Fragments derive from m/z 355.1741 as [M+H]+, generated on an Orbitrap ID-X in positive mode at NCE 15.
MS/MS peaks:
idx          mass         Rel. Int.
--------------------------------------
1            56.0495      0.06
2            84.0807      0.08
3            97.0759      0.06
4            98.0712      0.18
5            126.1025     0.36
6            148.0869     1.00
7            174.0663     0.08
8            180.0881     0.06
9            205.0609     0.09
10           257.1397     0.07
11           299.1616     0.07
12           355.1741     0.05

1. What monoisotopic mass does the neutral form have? 354.1665
2. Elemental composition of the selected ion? C15H19N10O+
3. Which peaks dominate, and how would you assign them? 180.0881 C7H10N5O+; 97.0759 C5H9N2+; 84.0807 C5H10N+; 56.0495 C3H6N+
4. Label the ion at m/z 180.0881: C7H10N5O+
5. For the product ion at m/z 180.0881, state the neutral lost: C8H9N5
6. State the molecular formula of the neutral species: C15H18N10O
7. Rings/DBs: 12
8. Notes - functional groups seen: urea, benzene ring
9. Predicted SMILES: Cc1nnnn1-c1cccc(NC(=O)NC2CCc3nnnn3CC2)c1
